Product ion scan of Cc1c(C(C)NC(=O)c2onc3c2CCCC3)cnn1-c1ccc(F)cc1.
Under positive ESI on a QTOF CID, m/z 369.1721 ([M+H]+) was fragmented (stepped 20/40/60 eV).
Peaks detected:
**STRONG (> 30 %)** 203.0988 [C12H12FN2+],369.1729 [C20H22FN4O2+]
**MEDIUM (5–30 %)** 95.0296 [C6H4F+],136.0563,161.0630,162.0714,176.0873,177.0833 [C10H10FN2+]
**WEAK (≤ 5 %)** 122.0605 [C7H8NO+],135.0506,150.0555 [C8H8NO2+],187.0677 [C11H8FN2+],188.0757 [C11H9FN2+]
Collision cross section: 197.1
